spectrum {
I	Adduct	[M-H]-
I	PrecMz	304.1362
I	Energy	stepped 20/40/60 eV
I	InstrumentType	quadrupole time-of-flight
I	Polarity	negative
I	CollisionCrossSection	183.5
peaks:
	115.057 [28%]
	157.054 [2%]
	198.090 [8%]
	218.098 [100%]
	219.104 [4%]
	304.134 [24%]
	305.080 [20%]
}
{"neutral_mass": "305.1427", "formula": "C17H20FNO3", "fragments": "218.098 C13H13FNO-", "rdbe": "8", "smiles": "CC(CN(C(=O)C1CC1c1ccccc1F)C1CC1)C(=O)O"}
